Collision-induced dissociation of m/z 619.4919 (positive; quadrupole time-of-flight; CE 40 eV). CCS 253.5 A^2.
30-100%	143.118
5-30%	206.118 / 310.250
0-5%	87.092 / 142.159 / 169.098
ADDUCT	[2M+H]+
FORMULA	C17H31N3O2
SMILES	CCC(=O)N1CCC(NC(=O)NC(C)CC2CCCCC2)C1
